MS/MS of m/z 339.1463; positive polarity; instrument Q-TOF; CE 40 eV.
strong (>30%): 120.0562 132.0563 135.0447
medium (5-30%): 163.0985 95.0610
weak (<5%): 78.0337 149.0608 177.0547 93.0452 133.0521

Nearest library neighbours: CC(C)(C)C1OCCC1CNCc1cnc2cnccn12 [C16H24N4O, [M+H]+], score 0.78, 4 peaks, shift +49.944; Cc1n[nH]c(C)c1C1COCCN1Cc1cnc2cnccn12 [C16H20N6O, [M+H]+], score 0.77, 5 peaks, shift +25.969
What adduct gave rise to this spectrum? [M+H]+
Composition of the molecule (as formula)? C18H18N4O3
Report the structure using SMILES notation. CN(Cc1nnc2ccccn12)C(=O)CCc1ccc2c(c1)OCO2
